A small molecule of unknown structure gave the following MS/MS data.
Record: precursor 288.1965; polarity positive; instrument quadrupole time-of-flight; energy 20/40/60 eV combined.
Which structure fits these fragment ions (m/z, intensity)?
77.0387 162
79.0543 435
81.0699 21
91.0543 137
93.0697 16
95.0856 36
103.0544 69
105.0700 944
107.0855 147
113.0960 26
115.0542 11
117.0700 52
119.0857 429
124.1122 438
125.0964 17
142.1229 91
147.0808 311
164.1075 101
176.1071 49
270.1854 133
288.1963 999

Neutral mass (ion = [M+H]+): 288.1965 - 1.0073 = 287.1892 Da.
For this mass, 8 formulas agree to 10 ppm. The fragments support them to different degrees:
C11H25N7S 0.0 ppm, 76%
C18H25NO2 +2.4 ppm, 100%
C13H26ClN5 +5.4 ppm, 42%
C11H22FN7O +7.8 ppm, 83%
Most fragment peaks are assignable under C18H25NO2, so it is kept (+2.4 ppm, RDBE 7).
What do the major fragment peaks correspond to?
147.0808 C10H11O+, loss of C8H15NO
124.1122 C8H14N+, loss of C10H12O2
119.0857 C9H11+, loss of C9H15NO2
107.0855 C8H11+, loss of C10H15NO2
105.0700 C8H9+, loss of C10H17NO2
79.0543 C6H7+, loss of C12H19NO2
77.0387 C6H5+, loss of C12H21NO2; phenyl
Structural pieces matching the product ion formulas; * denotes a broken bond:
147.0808 *C(=O)CCc1ccc(C)cc1
124.1122 *C1CCN(*)C12CCCC2
119.0857 *CCc1ccc(C)cc1
107.0855 *Cc1ccc(C)cc1
Note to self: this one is Cc1ccc(CCC(=O)N2CCC(O)C23CCCC3)cc1, C18H25NO2.
